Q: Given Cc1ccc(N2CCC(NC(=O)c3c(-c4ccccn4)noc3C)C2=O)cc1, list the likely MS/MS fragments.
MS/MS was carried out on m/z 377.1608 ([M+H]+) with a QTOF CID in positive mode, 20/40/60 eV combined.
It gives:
peaks:
- [187.0515, 1000, "C10H7N2O2+"]
- [377.1615, 411, "C21H21N4O3+"]
- [145.0406, 333, "C8H5N2O+"]
- [78.0352, 111, "C5H4N+"]
- [117.0466, 94, "C7H5N2+"]
- [174.0924, 48, "C11H12NO+"]
- [159.0566, 28, "C9H7N2O+"]
- [120.0819, 23, "C8H10N+"]
